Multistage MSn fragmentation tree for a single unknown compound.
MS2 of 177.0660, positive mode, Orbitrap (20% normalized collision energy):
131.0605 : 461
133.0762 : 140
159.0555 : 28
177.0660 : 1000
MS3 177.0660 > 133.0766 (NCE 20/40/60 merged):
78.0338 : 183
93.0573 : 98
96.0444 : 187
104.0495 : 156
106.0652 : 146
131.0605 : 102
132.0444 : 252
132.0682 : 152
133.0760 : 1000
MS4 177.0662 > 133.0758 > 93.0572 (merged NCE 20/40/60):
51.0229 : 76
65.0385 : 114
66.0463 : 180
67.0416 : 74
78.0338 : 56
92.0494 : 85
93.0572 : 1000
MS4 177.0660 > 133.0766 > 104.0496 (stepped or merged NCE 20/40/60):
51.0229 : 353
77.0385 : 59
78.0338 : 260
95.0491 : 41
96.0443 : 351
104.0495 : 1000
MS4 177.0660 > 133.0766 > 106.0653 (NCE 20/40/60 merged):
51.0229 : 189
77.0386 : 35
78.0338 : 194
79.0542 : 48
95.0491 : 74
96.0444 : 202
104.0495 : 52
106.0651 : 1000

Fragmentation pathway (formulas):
C9H9N2O2+ -(CO2)-> C8H9N2+ -(C2H2N)-> C6H7N+
C9H9N2O2+ -(CO2)-> C8H9N2+ -(CH3N)-> C7H6N+
C9H9N2O2+ -(CO2)-> C8H9N2+ -(CHN)-> C7H8N+
- which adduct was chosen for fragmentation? [M+H]+
- Candidate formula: C9H8N2O2
- Structure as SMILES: O=C(O)Cc1cnn2ccccc12
